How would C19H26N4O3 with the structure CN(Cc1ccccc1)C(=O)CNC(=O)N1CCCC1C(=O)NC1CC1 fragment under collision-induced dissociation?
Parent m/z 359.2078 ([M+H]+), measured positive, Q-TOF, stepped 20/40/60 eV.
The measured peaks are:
91.055 1.00
70.065 0.91
181.098 0.70
155.119 0.69
238.119 0.67
205.098 0.23
302.150 0.15
210.124 0.14
CCS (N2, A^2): 191.1
